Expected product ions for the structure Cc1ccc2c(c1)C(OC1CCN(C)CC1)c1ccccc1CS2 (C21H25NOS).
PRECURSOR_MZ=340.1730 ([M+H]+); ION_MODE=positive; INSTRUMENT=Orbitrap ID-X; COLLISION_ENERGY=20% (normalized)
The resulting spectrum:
HIGH, >30%: 340.173 [C21H26NOS+] 225.073 [C15H13S+]. MID, 5-30%: 95.049 [C6H7O+] 143.085 [C11H11+]. LOW, <5%: 116.107 [C6H14NO+] 192.093 [C15H12+].
